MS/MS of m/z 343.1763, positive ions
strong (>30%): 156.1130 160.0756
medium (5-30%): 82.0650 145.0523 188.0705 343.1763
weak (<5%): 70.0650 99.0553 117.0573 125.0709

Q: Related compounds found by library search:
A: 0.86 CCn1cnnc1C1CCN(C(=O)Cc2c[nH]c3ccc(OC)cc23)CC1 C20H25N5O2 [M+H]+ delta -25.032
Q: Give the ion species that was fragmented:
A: [M+H]+
Q: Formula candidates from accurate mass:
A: C18H22N4O3 (-0.5 ppm), C10H24ClFN8O2 (-1.3 ppm), C11H28ClN6O2P (-2.8 ppm), C13H25F3N4OS (-3.2 ppm); 24 CHNOPSFCl formulas within 5 ppm
Q: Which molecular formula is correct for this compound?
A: C18H22N4O3
Q: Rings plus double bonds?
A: 10
Q: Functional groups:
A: amide, methoxy, urea, benzene ring, indole, piperidine
Q: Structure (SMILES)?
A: COc1ccc2[nH]cc(CC(=O)N3CCC4C(C3)NC(=O)N4C)c2c1
Q: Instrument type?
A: Orbitrap ID-X
Q: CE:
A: NCE 20/30/60 merged
